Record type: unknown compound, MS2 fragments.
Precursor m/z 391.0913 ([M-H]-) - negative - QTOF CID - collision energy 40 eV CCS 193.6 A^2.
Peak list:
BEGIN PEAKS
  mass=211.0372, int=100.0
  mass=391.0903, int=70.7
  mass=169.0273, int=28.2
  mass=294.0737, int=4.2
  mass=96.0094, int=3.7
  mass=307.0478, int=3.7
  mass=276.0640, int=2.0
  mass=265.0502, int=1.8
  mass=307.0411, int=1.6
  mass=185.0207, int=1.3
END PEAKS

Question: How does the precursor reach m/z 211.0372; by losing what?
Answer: C8H8N2O3
Question: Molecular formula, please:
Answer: C19H15F3N2O4
Question: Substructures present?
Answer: amide; imide; benzene ring; furan; trifluoromethyl
Question: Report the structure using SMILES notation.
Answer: O=C1CC(N(C(=O)c2ccc(-c3cccc(C(F)(F)F)c3)o2)C2CC2)C(=O)N1
